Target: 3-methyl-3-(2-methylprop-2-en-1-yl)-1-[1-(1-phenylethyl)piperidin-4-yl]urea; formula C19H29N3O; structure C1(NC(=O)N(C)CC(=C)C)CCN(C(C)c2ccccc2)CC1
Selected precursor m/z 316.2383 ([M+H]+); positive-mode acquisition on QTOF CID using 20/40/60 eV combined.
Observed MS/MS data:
strong (>30%): 105.0702 127.0870 316.2392
medium (5-30%): 77.0391 79.0548 84.0814 86.0971 103.0546 212.1762 231.1497
weak (<5%): 109.0524 112.0762
